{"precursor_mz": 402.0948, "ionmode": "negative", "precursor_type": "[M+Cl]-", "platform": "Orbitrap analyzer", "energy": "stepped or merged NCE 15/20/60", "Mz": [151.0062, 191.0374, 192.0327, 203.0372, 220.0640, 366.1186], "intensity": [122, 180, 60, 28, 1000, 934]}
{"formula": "C18H20ClF2N3O", "fragments": "366.1186 C18H19ClF2N3O-; 220.0640 C11H11ClN3-; 192.0327 C9H7ClN3-; 191.0374 C10H8ClN2-; 151.0062 C7H4ClN2-", "rdbe": "9", "smiles": "O=C(C1CCC(F)(F)CC1)N1CCCC1c1nc2ccc(Cl)cc2[nH]1"}
